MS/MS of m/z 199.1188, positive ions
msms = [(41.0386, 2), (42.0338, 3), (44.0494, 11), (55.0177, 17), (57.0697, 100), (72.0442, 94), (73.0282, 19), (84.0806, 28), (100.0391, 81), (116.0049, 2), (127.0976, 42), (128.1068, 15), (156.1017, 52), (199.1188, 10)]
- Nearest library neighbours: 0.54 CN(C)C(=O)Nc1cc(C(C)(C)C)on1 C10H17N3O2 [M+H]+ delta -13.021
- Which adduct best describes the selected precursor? [M+H]+
- Formula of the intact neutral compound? C8H14N4O2
- Proposed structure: CC(C(=O)O)n1nnnc1C(C)(C)C
- Instrument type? Orbitrap ID-X
- CE: NCE 30%
